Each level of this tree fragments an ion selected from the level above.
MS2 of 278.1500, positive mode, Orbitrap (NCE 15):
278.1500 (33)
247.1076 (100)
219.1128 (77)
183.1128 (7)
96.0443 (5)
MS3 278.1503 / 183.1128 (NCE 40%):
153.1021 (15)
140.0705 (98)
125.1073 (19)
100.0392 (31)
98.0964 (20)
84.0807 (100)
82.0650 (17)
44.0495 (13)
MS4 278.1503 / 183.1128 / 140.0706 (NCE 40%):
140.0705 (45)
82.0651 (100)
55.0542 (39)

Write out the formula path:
C14H20N3O3+, minus C5H5NO gives C9H15N2O2+, minus C2H5N gives C7H10NO2+
Question: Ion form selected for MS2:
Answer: [M+H]+
Question: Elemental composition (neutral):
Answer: C14H19N3O3
Question: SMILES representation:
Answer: CNC(=O)C1CCCCN1C(=O)COc1cccnc1
